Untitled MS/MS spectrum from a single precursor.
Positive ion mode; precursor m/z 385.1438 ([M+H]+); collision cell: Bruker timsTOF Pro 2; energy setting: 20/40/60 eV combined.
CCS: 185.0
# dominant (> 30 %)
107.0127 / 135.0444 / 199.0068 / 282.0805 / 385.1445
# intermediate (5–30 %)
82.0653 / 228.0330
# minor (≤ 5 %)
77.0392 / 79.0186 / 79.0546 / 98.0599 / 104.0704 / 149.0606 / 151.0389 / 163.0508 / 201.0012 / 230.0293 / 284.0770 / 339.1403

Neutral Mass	384.1355
Precursor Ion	C17H25N2O6S+
Fragments	199.0068 C8H7O4S+, 135.0444 C8H7O2+, 107.0127 C6H3O2+
Diagnostic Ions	77.0392 = phenyl
Formula	C17H24N2O6S
Rdbe	7
Groups	carboxylic acid; tertiary amine; sulfonamide; benzene ring; piperidine
Smiles	CCN(CC(=O)O)C1CCN(S(=O)(=O)c2cccc3c2OCCO3)CC1
Name	2-{[1-(2,3-dihydro-1,4-benzodioxine-5-sulfonyl)piperidin-4-yl](ethyl)amino}acetic acid
